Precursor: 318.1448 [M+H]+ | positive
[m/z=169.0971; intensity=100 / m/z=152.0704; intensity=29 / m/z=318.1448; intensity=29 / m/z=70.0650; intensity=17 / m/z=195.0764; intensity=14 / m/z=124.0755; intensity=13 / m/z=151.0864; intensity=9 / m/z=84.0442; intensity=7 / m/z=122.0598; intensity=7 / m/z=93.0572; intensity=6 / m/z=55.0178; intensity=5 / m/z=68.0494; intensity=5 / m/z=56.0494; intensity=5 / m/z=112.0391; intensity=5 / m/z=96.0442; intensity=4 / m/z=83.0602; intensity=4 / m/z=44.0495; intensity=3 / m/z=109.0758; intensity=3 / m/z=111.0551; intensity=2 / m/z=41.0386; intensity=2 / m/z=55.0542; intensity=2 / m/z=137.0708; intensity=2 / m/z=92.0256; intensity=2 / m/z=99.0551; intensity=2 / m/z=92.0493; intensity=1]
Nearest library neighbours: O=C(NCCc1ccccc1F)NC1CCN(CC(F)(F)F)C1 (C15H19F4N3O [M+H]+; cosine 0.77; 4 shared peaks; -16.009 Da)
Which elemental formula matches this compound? C16H19N3O4
Exercise: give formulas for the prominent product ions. 169.0971 C8H13N2O2+; 152.0704 C8H10NO2+; 70.0650 C4H8N+
Substructure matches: imide; methoxy; urea; benzene ring
Propose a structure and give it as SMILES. COc1ccc(NC(=O)N2CC(CN3C(=O)CCC3=O)C2)cc1
Instrument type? Orbitrap ID-X, MSn scans merged into one pseudo-MS2
CE: merged NCE 20/30/40/60
